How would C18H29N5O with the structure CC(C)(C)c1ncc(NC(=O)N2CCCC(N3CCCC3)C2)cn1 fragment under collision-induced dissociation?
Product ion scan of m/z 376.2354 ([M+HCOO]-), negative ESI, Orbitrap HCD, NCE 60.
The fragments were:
41.9983:11
44.9980:15
160.0521:10
161.0603:15
176.0835:100
330.2314:34
